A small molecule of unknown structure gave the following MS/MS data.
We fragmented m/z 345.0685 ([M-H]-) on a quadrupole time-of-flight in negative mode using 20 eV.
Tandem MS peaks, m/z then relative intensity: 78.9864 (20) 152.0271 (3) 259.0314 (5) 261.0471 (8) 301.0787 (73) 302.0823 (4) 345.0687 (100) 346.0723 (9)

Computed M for [M-H]-: 345.0685 + 1.0073 = 346.0758
Even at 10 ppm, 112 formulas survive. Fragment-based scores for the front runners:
C9H16F2N4O6S -0.2 ppm, 89%
C11H13F2N6O3P +0.9 ppm, 89%
C14H19ClN2O4S +1.1 ppm, 89%
C13H19N2O5PS +1.6 ppm, 89%
The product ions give C14H19ClN2O4S and C9H16F2N4O6S the same support; formula: C14H19ClN2O4S (+1.1 ppm, RDBE 6).
Peak-by-peak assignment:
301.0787 C13H18ClN2O2S-, loss of carbon dioxide (CO2)
261.0471 C10H14ClN2O2S-, loss of C4H4O2
259.0314 C10H12ClN2O2S-, loss of C4H6O2
78.9864 CH3O2S-, loss of C13H15ClN2O2
Substructures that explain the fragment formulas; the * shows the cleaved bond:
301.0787 *c1cccc(Cl)c1CN1CCN(S(C)(=O)=O)C(C)C1
78.9864 *S(C)(=O)=O
The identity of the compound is CC1CN(Cc2c(Cl)cccc2C(=O)O)CCN1S(C)(=O)=O, formula C14H19ClN2O4S.
